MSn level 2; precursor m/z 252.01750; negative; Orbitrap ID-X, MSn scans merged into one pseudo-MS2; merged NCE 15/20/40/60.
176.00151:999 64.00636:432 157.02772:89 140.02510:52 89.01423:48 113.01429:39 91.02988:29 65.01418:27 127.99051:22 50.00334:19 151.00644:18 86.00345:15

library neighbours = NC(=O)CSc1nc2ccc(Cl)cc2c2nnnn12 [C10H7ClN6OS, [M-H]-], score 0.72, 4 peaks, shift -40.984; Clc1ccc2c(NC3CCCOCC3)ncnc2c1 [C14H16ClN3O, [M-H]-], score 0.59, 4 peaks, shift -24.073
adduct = [M-H]-
candidate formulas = C9H8N3O4P (-1.8 ppm), C10H8ClN3O3 (-2.5 ppm), C7H11NO7S (-3.3 ppm); 11 CHNOPSFCl formulas within 5 ppm
formula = C10H8ClN3O3
fragments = 176.00151 C8H3ClN3-, 157.02772 C8H3N3O-, 64.00636 C3N2-
smiles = COc1cc(C(=O)O)n(-c2ncccc2Cl)n1
